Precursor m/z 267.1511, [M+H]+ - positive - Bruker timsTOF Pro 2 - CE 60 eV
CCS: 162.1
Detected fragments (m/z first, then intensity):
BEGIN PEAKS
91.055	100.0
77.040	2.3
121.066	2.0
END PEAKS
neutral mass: 266.1431
formula: C14H19FN2O2
smiles: COc1ccccc1CN(C)C(=O)C1(F)CCNC1
